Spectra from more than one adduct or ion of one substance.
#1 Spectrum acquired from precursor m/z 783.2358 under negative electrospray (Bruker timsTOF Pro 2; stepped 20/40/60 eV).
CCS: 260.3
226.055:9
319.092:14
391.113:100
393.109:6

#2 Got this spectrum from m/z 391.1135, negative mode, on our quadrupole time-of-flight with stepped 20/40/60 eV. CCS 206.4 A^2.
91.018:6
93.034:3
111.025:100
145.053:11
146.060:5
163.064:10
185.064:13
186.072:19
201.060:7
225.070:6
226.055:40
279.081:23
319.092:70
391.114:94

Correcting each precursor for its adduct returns 392.1215 from 783.2358 as [2M-H]-; 392.1208 from 391.1135 as [M-H]-.
What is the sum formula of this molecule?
C19H21FN2O4S
Peak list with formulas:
from the [2M-H]- precursor, 391.113 C19H20FN2O4S-; 319.092 C16H16FN2O2S-; 226.055 C10H12NO3S-
Which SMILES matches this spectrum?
CC(Oc1cccc(F)c1)C(=O)Nc1ccc(S(=O)(=O)NCC2CC2)cc1
